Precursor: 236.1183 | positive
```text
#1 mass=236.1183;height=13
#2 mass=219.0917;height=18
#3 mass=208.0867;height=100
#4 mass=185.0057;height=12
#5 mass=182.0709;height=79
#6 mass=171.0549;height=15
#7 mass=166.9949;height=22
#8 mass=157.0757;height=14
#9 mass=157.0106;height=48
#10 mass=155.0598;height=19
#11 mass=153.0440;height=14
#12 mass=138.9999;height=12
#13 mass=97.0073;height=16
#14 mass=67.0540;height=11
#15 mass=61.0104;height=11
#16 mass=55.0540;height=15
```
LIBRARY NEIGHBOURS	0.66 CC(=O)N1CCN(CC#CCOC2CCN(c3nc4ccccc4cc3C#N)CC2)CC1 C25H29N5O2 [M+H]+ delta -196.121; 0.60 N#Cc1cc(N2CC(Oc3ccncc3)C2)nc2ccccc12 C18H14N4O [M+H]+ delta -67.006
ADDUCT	[M+H-H2O]+
CANDIDATE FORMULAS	C15H15N3O (+0.3 ppm), C7H17ClFN7 (-0.8 ppm), C7H19N5O3S (+2.9 ppm), C12H16FN3O2 (-4.2 ppm)
FORMULA	C15H15N3O
FRAGMENTS	219.0917 C15H11N2+, 208.0867 C13H10N3+, 182.0709 C11H8N3+, 155.0598 C10H7N2+, 55.0540 C4H7+
SMILES	N#Cc1cc2ccccc2nc1N1CCC(O)CC1
INSTRUMENT	Orbitrap ID-X
COLLISION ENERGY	NCE 45%
